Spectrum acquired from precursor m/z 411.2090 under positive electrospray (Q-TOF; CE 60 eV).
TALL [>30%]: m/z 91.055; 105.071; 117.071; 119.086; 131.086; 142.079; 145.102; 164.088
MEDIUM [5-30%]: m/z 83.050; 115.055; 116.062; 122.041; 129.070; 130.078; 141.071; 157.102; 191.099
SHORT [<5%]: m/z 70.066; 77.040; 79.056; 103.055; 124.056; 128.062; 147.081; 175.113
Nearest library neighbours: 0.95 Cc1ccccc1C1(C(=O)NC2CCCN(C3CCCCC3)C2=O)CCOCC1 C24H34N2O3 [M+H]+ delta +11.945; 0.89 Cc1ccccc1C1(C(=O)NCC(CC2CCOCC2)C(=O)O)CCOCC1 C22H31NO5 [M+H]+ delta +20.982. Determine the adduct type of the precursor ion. [M+H]+. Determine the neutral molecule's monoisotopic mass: 410.2006. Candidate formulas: C23H32ClFO3 (-1.7 ppm), C24H27FN2O3 (+2.8 ppm), C23H35ClO2S (-7.1 ppm), C18H32ClFN2O5 (+8.2 ppm), C14H31ClN8O2S (+9.3 ppm); 95 CHNOPSFCl formulas within 10 ppm. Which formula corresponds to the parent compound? C24H27FN2O3. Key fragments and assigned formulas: 191.099 C11H12FN2+; 164.088 C10H11FN+; 130.078 C10H10+; 128.062 C10H8+; 122.041 C7H5FN+; 116.062 C9H8+; 83.050 C5H7O+; 70.066 C4H8N+. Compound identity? N-[1-(2-fluorophenyl)-2-oxopiperidin-3-yl]-4-(2-methylphenyl)oxane-4-carboxamide. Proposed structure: Cc1ccccc1C1(C(=O)NC2CCCN(c3ccccc3F)C2=O)CCOCC1.
